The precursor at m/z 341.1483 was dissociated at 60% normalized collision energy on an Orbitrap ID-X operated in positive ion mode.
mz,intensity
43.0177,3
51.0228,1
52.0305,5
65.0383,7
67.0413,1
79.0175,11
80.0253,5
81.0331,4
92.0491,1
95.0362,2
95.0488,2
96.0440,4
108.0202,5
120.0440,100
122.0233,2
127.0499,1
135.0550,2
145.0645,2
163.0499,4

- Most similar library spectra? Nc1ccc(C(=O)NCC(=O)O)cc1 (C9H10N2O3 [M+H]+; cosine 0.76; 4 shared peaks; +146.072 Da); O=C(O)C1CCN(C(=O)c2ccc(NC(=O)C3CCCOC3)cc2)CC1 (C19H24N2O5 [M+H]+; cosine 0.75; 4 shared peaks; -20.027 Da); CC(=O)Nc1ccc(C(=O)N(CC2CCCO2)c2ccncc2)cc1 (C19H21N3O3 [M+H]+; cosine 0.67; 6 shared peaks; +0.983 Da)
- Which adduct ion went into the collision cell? [M+H]+
- Formulas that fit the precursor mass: C15H24F3O3P (-1.4 ppm), C12H25FN4O2S2 (+2.1 ppm), C19H20N2O4 (-3.8 ppm); 33 CHNOPSFCl formulas within 5 ppm
- Composition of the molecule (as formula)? C19H20N2O4
- Parent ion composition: C19H21N2O4+
- Fragment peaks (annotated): 163.0499 C8H7N2O2+; 108.0202 C6H4O2+; 96.0440 C5H6NO+; 81.0331 C5H5O+; 80.0253 C5H4O+; 79.0175 C5H3O+; 65.0383 C5H5+; 52.0305 C4H4+
- Structural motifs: amide, benzene ring, furan
- Proposed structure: CCCc1ccc(OCc2ccc(C(=O)Nc3cc(C)on3)o2)cc1
